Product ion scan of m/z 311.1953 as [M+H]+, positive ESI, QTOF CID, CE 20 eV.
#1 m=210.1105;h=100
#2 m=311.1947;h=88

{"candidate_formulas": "C14H28F2N2OS (-3.3 ppm), C14H25F3N2O2 (+3.9 ppm), C13H27FN2O5 (-7.7 ppm); 21 CHNOPSFCl formulas within 10 ppm", "formula": "C14H25F3N2O2", "smiles": "CC1COCCN1C1CCN(CC(C)(O)C(F)(F)F)CC1", "name": "1,1,1-trifluoro-2-methyl-3-[4-(3-methylmorpholin-4-yl)piperidin-1-yl]propan-2-ol"}
